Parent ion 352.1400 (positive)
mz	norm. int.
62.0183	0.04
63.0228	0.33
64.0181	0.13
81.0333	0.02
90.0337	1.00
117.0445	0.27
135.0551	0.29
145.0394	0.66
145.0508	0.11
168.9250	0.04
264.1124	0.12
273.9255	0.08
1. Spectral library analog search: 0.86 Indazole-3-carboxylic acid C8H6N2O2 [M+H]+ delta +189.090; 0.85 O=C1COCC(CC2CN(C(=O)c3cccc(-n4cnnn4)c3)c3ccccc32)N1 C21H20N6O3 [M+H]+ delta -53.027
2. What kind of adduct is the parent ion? [M+H]+
3. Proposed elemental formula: C18H17N5O3
4. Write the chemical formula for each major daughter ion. 145.0508 C7H5N4+, 90.0337 C6H4N+
5. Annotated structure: COC(=O)C(Cc1ccccc1)NC(=O)c1cccc(-n2cnnn2)c1
6. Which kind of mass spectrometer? Orbitrap ID-X, MSn scans merged into one pseudo-MS2
7. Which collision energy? merged NCE 15/20/40/60
